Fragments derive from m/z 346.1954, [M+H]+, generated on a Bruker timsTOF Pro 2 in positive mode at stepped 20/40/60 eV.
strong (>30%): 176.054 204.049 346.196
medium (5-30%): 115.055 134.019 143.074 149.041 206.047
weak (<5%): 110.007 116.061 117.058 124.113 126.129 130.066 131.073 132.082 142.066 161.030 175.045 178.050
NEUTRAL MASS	345.1875
FORMULA	C19H27N3OS
FRAGMENTS	204.049 C11H10NOS+, 176.054 C10H10NS+, 161.030 C9H7NS+, 126.129 C8H16N+
RDBE	8
SMILES	C(NC(=O)c1c(-n2cccc2)sc(C)c1C)C1CCCN(CC)C1
